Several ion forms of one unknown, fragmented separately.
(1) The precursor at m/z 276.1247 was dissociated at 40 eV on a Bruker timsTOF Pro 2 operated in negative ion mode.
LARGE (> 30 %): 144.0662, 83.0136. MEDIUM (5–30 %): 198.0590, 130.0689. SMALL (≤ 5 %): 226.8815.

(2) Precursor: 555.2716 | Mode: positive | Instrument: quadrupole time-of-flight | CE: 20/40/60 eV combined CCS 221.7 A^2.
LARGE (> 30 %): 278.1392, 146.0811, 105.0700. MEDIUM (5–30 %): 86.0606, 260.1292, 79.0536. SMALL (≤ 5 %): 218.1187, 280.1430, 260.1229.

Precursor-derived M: 277.1320 from 276.1247 as [M-H]-, 277.1322 from 555.2716 as [2M+H]+.
Formula	C15H19NO4
Fragments	from the [2M+H]+ precursor, 278.1392 C15H20NO4+; 260.1292 C15H18NO3+; 146.0811 C6H12NO3+; 105.0700 C8H9+; 86.0606 C4H8NO+
Name	2-[4-(2-phenylpropanoyl)morpholin-3-yl]acetic acid
Smiles	CC(C(=O)N1CCOCC1CC(=O)O)c1ccccc1
